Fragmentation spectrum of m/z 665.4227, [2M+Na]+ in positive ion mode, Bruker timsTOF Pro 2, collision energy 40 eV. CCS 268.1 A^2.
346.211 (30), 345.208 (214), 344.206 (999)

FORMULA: C16H27N5O2
